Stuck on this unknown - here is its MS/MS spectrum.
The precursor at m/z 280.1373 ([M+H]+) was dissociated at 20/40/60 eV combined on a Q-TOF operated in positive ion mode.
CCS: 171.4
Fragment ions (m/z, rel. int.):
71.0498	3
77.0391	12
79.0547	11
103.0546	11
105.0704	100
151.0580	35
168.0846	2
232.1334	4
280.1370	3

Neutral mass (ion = [M+H]+): 280.1373 - 1.0073 = 279.1300 Da.
Against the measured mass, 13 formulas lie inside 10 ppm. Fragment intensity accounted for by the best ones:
C13H15F2N5 +1.7 ppm, 77%
C10H16F3N5O -2.4 ppm, 70%
C15H21NO2S +2.6 ppm, 100%
C7H17F4N5O2 -6.5 ppm, 60%
C8H18FN7OS +8.1 ppm, 94%
C15H21NO2S was retained as the molecular formula: +2.6 ppm, RDBE 6, best fragment agreement.
Working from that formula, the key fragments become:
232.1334 C14H18NO2+, loss of methanethiol (CH4S)
151.0580 C9H11S+, loss of C6H11NO2
105.0704 C8H9+, loss of C7H13NO2S
103.0546 C8H7+, loss of C7H15NO2S
79.0547 C6H7+, loss of C9H15NO2S
77.0391 C6H5+, loss of C9H17NO2S; phenyl
Record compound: N-({3-[(methylsulfanyl)methyl]phenyl}methyl)-2-(oxolan-2-yl)acetamide [C15H21NO2S] CSCc1cccc(CNC(=O)CC2CCCO2)c1
